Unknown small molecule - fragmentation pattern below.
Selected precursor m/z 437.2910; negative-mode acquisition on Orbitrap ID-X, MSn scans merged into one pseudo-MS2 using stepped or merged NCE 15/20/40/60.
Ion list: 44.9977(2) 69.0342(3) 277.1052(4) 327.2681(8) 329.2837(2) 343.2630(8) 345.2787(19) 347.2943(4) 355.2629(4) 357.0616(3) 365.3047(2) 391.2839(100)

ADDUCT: [M+HCOO]-
NEUTRAL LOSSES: CH2O2 (formic acid from the adduct) to 391.2839
FORMULA: C24H40O4
NP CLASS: Terpenoids; Steroids; Cholane steroids
GROUPS: carboxylic acid, alcohol, steroid-type tetracycle
SMILES: CC12C(O)CC3C(CCC4CC(O)CCC43C)C1CCC2C(C)CCC(=O)O
NAME: Deoxycholic acid
REPORTED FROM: Homo sapiens
